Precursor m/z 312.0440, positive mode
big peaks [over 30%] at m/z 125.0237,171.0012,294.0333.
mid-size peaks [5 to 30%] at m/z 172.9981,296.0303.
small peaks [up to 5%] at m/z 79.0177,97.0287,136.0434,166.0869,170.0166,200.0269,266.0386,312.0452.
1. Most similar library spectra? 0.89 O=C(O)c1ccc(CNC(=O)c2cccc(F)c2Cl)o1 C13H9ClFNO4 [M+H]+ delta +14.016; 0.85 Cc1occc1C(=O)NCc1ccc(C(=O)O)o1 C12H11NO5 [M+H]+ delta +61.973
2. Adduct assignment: [M+H]+
3. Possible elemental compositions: C7H11ClFN7O2S (-0.1 ppm), C7H10F5N3O3S (+1.4 ppm), C14H11ClFNO4 (+2.1 ppm), C13H11FNO5P (+2.7 ppm); 75 CHNOPSFCl formulas within 10 ppm
4. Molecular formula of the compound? C14H11ClFNO4
5. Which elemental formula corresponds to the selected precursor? C14H12ClFNO4+
6. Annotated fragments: 294.0333 C14H10ClFNO3+, 200.0269 C9H8ClFNO+, 171.0012 C8H5ClFO+, 125.0237 C6H5O3+
7. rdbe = 9
8. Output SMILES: Cc1cc(C(=O)NCc2ccc(C(=O)O)o2)c(Cl)cc1F
9. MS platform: Bruker timsTOF Pro 2
10. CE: 20 eV
11. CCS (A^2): 166.5
